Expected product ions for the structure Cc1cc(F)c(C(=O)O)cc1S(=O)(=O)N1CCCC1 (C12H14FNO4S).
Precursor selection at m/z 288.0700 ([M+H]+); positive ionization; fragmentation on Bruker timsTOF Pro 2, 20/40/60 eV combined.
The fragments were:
"Ion m/z","Height","Annotation"
"70.0655","100","C4H8N+"
"77.0388","30","C6H5+"
"83.0291","4",""
"95.0297","6","C6H4F+"
"97.0451","15","C6H6F+"
"105.0338","12","C7H5O+"
"107.0295","8","C7H4F+"
"109.0447","5","C7H6F+"
"125.0401","37","C7H6FO+"
"133.0288","6","C8H5O2+"
"135.0242","5","C8H4FO+"
"153.0351","38","C8H6FO2+"
"181.0406","7",""
"216.9969","31","C8H6FO4S+"
"246.0232","2","C9H9FNO4S+"
"288.0705","85","C12H15FNO4S+"
Collision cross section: 160.0
